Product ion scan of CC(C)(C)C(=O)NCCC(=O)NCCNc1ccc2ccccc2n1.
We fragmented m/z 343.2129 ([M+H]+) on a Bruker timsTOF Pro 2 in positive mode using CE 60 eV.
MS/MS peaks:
72.0448 ... 3.3
86.0602 ... 10.0
98.0606 ... 64.4
101.0393 ... 4.1
102.0917 ... 4.0
128.0501 ... 92.4
144.0809 ... 12.3
145.0769 ... 38.1
154.0666 ... 4.8
169.0758 ... 9.5
171.0923 ... 100.0
181.0766 ... 3.0
183.0926 ... 3.6
212.1184 ... 3.8
224.1183 ... 18.3
